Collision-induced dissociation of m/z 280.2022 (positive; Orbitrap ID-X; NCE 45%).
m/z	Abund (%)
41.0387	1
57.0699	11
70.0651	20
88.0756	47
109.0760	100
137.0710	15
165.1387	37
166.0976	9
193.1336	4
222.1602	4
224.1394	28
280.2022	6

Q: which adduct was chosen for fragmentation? [M+H]+
Detected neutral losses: C4H8 (butene) to 224.1394
Best-fit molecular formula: C15H25N3O2
Give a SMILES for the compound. Cc1nn(CC(C)C)c(C)c1CC(=O)N1CC(C)(O)C1
